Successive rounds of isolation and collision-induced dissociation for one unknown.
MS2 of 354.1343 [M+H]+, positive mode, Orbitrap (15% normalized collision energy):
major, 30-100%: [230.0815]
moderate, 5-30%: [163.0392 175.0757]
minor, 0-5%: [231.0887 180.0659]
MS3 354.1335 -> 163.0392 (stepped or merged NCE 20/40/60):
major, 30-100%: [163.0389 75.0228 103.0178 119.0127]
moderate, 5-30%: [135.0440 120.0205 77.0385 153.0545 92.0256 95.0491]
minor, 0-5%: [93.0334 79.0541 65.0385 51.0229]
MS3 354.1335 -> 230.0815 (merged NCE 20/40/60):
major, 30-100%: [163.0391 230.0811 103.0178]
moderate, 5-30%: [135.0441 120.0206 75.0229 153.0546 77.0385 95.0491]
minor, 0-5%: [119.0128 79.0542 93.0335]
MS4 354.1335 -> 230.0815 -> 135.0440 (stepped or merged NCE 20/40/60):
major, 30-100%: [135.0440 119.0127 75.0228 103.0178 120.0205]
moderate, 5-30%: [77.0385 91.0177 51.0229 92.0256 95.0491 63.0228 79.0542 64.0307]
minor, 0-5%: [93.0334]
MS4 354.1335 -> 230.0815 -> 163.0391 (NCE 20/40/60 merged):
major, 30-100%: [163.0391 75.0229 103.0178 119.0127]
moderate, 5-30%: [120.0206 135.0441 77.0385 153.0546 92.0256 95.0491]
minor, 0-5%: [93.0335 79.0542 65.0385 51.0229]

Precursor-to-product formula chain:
C20H20NO5+ -(C11H13NO2)-> C9H7O3+
C20H20NO5+ -(C7H8O2)-> C13H12NO3+ -(C5H5NO)-> C8H7O2+
C20H20NO5+ -(C7H8O2)-> C13H12NO3+ -(C4H5N)-> C9H7O3+
Question: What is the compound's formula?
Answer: C20H19NO5
Question: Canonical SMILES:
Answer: C(=O)(OC)c1ccc(C(=O)NCC#CCOc2ccccc2OC)cc1
